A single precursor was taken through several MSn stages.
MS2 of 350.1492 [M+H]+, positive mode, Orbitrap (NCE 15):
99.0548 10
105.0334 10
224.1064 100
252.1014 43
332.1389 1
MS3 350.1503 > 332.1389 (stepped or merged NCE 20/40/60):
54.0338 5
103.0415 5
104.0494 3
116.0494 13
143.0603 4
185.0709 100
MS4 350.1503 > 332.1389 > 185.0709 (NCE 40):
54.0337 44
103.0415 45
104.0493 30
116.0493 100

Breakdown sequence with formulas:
C20H20N3O3+ -(H2O)-> C20H18N3O2+ -(C9H9NO)-> C11H9N2O+
1. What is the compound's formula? C20H19N3O3
2. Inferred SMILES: Cc1cc(NC(=O)C(Cc2ccccc2)NC(=O)c2ccccc2)no1
